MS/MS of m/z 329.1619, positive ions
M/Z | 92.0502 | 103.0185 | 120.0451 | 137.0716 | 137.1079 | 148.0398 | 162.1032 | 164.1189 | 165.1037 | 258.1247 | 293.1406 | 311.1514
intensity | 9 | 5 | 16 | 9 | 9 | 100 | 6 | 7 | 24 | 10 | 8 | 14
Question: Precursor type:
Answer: [M+H]+
Question: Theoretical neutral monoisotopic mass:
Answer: 328.1535
Question: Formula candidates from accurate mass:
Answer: C17H20N4O3 (+3.3 ppm), C9H25ClN8OS (-4.4 ppm), C10H17FN10O2 (+8.0 ppm), C11H25ClN4O5 (+10.0 ppm); 43 CHNOPSFCl formulas within 10 ppm
Question: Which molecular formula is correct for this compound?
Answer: C17H20N4O3
Question: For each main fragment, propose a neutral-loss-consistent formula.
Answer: 165.1037 C9H13N2O+; 148.0398 C8H6NO2+; 120.0451 C7H6NO+
Question: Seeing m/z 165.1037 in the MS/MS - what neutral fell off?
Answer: C8H8N2O2
Question: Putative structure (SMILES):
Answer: c1(C2OCCC2NC(=O)c2cccc(C(N)=O)c2)nccn1CC
Question: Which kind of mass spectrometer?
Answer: Bruker timsTOF Pro 2
Question: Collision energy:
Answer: 40 eV
Question: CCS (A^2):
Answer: 181.9
